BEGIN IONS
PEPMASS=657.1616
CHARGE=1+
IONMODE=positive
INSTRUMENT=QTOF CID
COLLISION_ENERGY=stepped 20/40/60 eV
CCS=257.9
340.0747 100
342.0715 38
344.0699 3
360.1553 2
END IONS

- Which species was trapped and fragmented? [2M+Na]+
- Predicted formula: C14H20ClNO3S
- Unsaturation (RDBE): 5
